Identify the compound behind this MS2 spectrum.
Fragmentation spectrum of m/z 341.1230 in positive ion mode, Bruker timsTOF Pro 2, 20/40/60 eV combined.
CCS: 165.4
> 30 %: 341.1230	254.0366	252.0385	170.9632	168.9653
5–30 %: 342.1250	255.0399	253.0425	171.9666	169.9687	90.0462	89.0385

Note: [M+H]+ assumed; M = 341.1230 - 1.0073 = 340.1157 Da.
The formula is C16H25BrN2O (+2.1 ppm, RDBE 5).
The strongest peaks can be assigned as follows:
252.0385 C12H15BrN+, loss of C4H11NO
168.9653 C7H6Br+, loss of C9H20N2O
90.0462 C7H6+, loss of C9H20BrN2O
89.0385 C7H5+, loss of C9H21BrN2O
Matched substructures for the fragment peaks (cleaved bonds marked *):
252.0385 *C1CCN(Cc2ccccc2Br)CC1
168.9653 *Cc1ccccc1Br
90.0462 *Cc1ccccc1*
89.0385 *Cc1ccccc1*
It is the C16H25BrN2O compound drawn as CCC(CO)NC1CCN(Cc2ccccc2Br)CC1.
